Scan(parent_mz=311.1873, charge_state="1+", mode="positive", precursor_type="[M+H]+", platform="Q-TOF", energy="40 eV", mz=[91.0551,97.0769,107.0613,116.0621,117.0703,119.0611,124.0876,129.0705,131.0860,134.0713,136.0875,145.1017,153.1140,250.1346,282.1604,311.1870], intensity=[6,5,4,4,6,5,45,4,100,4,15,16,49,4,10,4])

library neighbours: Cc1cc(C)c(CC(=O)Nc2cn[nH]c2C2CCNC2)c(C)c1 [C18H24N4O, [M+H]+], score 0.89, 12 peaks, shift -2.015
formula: C18H22N4O
fragments: 282.1604 C17H20N3O+; 153.1140 C7H13N4+; 136.0875 C7H10N3+; 131.0860 C10H11+; 124.0876 C6H10N3+
smiles: O=C(Cc1ccc2c(c1)CCC2)Nc1cn[nH]c1C1CCNC1
name: 2-(2,3-dihydro-1H-inden-5-yl)-N-[5-(pyrrolidin-3-yl)-1H-pyrazol-4-yl]acetamide
